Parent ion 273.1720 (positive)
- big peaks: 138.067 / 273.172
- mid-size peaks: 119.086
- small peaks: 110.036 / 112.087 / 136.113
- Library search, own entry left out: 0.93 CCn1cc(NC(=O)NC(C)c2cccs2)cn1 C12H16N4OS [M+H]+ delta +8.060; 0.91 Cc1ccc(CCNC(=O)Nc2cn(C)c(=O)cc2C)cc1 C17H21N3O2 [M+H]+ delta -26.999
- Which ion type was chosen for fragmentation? [M+H]+
- Neutral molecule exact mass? 272.1637
- Composition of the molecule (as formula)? C15H20N4O
- Formula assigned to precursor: C15H21N4O+
- Peak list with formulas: 138.067 C6H8N3O+, 119.086 C9H11+, 110.036 C4H4N3O+
- Detected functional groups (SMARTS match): urea, benzene ring, pyrazole
- Assigned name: 3-(1-ethyl-1H-pyrazol-4-yl)-1-[(2-ethylphenyl)methyl]urea
- In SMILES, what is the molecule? CCc1ccccc1CNC(=O)Nc1cnn(CC)c1
- Instrument: Bruker timsTOF Pro 2
- Collision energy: 20 eV
- Collision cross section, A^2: 172.6
